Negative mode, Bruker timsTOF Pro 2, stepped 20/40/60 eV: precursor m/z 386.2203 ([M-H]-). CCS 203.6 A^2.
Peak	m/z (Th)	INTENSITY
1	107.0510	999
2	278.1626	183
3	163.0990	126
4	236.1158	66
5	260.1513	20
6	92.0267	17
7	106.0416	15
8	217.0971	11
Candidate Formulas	C20H29N5O3 (+1.4 ppm), C17H36ClF2N3S (-2.8 ppm), C16H33F3N3O2P (+3.4 ppm), C25H29N3O (-9.0 ppm); 44 CHNOPSFCl formulas within 10 ppm
Formula	C20H29N5O3
Precursor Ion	C20H28N5O3-
Fragments	278.1626 C13H20N5O2-, 236.1158 C10H14N5O2-, 107.0510 C7H7O-
Smiles	Cc1cccc(OCC(O)CN(C(=O)NCc2nnc3n2CCC3)C(C)C)c1
